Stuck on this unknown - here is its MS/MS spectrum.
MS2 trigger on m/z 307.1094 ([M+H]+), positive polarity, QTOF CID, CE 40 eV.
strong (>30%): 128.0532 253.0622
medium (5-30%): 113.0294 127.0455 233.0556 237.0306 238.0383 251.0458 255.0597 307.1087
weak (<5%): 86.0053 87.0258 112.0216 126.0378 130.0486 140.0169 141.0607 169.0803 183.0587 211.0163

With [M+H]+ as the ion type, we get M = 307.1094 - 1.0073 = 306.1021.
Formula: C13H17F3N2OS, +2.5 ppm, RDBE 5 (one of 54 candidates at 10 ppm).
Working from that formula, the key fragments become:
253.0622 C9H12F3N2OS+, loss of C4H6
251.0458 C9H10F3N2OS+, loss of C4H8
238.0383 C8H9F3N2OS+, loss of C5H9
237.0306 C8H8F3N2OS+, loss of C5H10
233.0556 C9H11F2N2OS+, loss of C4H7F
128.0532 C6H10NS+, loss of C7H8F3NO
127.0455 C6H9NS+, loss of C7H9F3NO
113.0294 C5H7NS+, loss of C8H11F3NO
112.0216 C5H6NS+, loss of C8H12F3NO
Correct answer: CC(C)c1ncc(C(=O)N(CC2CC2)CC(F)(F)F)s1 with formula C13H17F3N2OS
